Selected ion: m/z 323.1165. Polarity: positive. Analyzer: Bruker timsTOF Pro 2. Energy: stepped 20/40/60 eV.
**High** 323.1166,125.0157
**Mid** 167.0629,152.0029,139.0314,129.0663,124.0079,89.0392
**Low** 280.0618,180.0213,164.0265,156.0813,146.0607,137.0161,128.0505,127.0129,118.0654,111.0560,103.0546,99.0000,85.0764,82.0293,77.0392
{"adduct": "[M+H]+", "formula": "C16H19ClN2O3", "smiles": "c1ccc(Cl)cc1C(C(=O)N1CC2(CNC(=O)O2)C1)C(C)C"}
